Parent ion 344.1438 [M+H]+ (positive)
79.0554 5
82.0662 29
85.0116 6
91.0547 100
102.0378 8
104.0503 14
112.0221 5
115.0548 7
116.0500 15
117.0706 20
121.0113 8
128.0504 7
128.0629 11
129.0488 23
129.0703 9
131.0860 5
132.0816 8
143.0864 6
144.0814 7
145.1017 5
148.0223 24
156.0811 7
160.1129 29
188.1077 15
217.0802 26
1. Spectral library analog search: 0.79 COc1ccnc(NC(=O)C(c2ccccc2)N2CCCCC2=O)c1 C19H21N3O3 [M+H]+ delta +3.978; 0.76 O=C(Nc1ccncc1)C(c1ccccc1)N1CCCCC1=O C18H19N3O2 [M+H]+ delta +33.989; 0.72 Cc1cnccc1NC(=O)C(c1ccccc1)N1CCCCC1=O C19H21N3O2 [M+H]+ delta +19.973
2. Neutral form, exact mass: 343.1354
3. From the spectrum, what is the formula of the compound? C18H21N3O2S
4. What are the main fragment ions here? 217.0802 C12H13N2S+, 188.1077 C12H14NO+, 160.1129 C11H14N+, 129.0488 C5H9N2S+, 117.0706 C9H9+, 116.0500 C8H6N+, 91.0547 C7H7+, 82.0662 C5H8N+
5. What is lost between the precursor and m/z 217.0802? C6H9NO2
6. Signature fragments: 91.0547 = benzyl/tropylium
7. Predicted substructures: amide, lactam, benzene ring, thiazole
8. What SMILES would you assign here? CCc1ncsc1NC(=O)C(c1ccccc1)N1CCCCC1=O
9. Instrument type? Bruker timsTOF Pro 2
10. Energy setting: 60 eV
11. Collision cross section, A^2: 182.2
